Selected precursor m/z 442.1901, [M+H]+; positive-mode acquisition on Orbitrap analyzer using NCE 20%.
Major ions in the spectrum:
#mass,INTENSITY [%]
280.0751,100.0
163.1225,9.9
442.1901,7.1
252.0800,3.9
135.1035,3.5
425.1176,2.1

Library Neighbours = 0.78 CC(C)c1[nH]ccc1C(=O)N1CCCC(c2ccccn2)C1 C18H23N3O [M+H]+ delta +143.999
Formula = C22H27N5O3S
Fragments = 280.0751 C12H14N3O3S+; 252.0800 C11H14N3O2S+; 163.1225 C10H15N2+
Smiles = CC(C)CN1C(=O)CSc2cnn(CC(=O)N3CCN(c4ccccc4)CC3)c(=O)c21
